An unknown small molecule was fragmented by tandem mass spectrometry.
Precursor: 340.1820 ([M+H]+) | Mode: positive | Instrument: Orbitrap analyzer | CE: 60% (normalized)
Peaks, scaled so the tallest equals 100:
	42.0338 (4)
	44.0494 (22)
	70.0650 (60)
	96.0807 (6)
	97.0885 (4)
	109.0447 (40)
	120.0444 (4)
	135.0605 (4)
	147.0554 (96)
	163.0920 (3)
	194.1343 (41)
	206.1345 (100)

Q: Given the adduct [M+H]+, what is the neutral mass? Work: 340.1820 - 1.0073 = 339.1747 Da.
Of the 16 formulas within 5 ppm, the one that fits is C20H22FN3O (+0.1 ppm, RDBE 11).
Subformula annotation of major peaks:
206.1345 C13H17FN+, loss of C7H6N2O
194.1343 C12H17FN+, loss of C8H6N2O
147.0554 C8H7N2O+, loss of C12H16FN
109.0447 C7H6F+, loss of C13H17N3O; fluorobenzyl
97.0885 C6H11N+, loss of C14H12FN2O
96.0807 C6H10N+, loss of C14H13FN2O
70.0650 C4H8N+, loss of C16H15FN2O
44.0494 C2H6N+, loss of C18H17FN2O
42.0338 C2H4N+, loss of C18H19FN2O
Which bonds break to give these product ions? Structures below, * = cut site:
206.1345 *CN1CCC(Cc2ccccc2F)CC1
194.1343 *N1CCC(Cc2ccccc2F)CC1
147.0554 *Cc1nc2ccc(O)cc2[nH]1
109.0447 *Cc1ccccc1F
Class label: Piperidines / Benzylpiperidines
All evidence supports C20H22FN3O with the connectivity Oc1ccc2nc(CN3CCC(Cc4ccccc4F)CC3)[nH]c2c1.
